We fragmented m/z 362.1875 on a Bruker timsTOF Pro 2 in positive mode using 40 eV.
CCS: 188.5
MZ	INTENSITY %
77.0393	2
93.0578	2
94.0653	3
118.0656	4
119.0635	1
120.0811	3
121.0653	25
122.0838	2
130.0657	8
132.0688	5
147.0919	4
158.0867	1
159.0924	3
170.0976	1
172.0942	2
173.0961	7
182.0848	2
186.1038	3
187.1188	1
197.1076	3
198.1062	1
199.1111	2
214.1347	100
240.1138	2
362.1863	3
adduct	[M+H]+
formula	C22H23N3O2
smiles	COc1ccc(CC(=O)Nc2c(C)c(C3CC3)nn2-c2ccccc2)cc1
